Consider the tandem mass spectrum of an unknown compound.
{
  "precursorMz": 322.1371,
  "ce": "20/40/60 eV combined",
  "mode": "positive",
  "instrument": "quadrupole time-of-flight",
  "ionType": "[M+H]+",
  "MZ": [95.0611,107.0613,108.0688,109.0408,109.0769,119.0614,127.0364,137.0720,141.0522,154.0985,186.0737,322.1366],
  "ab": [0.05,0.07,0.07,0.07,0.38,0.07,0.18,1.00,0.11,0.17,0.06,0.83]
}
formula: C16H17F2N3O2
smiles: O=C(CCc1ccc(F)cc1F)NC1(c2ncc[nH]2)CCOC1
name: 3-(2,4-difluorophenyl)-N-[3-(1H-imidazol-2-yl)oxolan-3-yl]propanamide
